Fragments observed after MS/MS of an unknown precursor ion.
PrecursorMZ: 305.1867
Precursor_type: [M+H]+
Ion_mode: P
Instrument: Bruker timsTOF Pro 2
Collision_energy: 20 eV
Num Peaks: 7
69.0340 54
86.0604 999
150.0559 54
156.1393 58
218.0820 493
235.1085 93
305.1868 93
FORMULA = C17H24N2O3
SMILES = CCC(C)(C)NC(=O)CCCOc1ccc(C#N)cc1OC
